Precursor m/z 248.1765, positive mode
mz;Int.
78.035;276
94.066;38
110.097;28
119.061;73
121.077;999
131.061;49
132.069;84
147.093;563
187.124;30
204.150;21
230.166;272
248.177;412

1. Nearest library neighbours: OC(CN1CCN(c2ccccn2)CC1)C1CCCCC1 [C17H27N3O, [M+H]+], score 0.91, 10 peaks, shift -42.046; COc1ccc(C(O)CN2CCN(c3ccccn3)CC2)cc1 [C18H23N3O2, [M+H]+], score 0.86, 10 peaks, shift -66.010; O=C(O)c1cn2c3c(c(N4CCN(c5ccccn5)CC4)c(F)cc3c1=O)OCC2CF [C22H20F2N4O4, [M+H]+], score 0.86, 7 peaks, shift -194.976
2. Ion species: [M+H]+
3. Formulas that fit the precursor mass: C11H22FN3O2 (-1.5 ppm), C14H21N3O (+3.1 ppm), C13H26ClNO (-4.3 ppm), C7H18FN9 (+9.3 ppm); 5 CHNOPSFCl formulas within 10 ppm
4. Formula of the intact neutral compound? C14H21N3O
5. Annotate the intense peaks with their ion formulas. 230.166 C14H20N3+, 147.093 C9H11N2+, 132.069 C8H8N2+, 131.061 C8H7N2+, 121.077 C7H9N2+, 119.061 C7H7N2+, 94.066 C6H8N+, 78.035 C5H4N+
6. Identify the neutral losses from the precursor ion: H2O (water) to 230.166
7. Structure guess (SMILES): OC(CN1CCN(c2ccccn2)CC1)C1CC1
8. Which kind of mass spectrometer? Bruker timsTOF Pro 2
9. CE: 20/40/60 eV combined
10. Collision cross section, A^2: 159.0
